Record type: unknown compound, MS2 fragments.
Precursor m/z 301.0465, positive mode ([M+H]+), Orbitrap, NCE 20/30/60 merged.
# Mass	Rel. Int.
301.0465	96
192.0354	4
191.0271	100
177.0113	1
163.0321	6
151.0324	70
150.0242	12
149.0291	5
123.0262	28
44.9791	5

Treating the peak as [M+H]+ leaves a neutral of 301.0465 - 1.0073 = 300.0392 Da.
Within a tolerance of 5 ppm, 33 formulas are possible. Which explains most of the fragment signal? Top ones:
C15H12N2OS2 +0.4 ppm, 100%
C10H15F2O4PS -1.5 ppm, 98%
C14H14ClFO2S +1.7 ppm, 98%
C12H13FN2O2S2 -3.4 ppm, 100%
C12H10F2N2O3S +4.0 ppm, 100%
Parsimony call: C15H12N2OS2 (+0.4 ppm, RDBE 11) beats C12H13FN2O2S2, which covers the fragments equally but needs more heteroatom kinds.
Can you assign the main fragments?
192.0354 C9H8N2OS+, loss of C6H5S
191.0271 C9H7N2OS+, loss of C6H6S
163.0321 C8H7N2S+, loss of C7H6OS
151.0324 C7H7N2S+, loss of C8H6OS
150.0242 C7H6N2S+, loss of C8H7OS
149.0291 C8H7NS+, loss of C7H6NOS
123.0262 C7H7S+, loss of C8H6N2OS
44.9791 CHS+, loss of C14H12N2OS
Substructures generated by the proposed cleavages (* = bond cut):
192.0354 *CC(=O)Nc1ccc2scnc2c1
191.0271 *CC(=O)Nc1ccc2scnc2c1
151.0324 *Nc1ccc2scnc2c1
150.0242 *Nc1ccc2scnc2c1
The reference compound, s1cnc2cc(NC(=O)CSc3ccccc3)ccc12, has the formula C15H12N2OS2.
Similar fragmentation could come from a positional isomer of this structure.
